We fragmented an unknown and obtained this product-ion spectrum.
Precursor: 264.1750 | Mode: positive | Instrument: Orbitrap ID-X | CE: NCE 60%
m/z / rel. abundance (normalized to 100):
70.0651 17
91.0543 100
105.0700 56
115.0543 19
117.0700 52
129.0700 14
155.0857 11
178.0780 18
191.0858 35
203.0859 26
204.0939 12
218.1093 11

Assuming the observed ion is [M+H]+, M is 264.1750 - 1.0073 = 263.1677 Da.
With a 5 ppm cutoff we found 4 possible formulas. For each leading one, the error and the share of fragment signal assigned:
C19H21N +1.2 ppm, 93%
C9H19F2N7 +2.7 ppm, 24%
C16H22FNO -3.1 ppm, 70%
Since C19H21N explains more fragment intensity than any rival, it was chosen (+1.2 ppm, RDBE 10).
Major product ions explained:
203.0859 C16H11+, loss of C3H11N
191.0858 C15H11+, loss of C4H11N
117.0700 C9H9+, loss of C10H13N
105.0700 C8H9+, loss of C11H13N
91.0543 C7H7+, loss of C12H15N; benzyl/tropylium
Answer: nortriptyline; C19H21N; CNCCC=C1c2ccccc2CCc2ccccc21
Identify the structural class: Benzenoids > Dibenzocycloheptenes
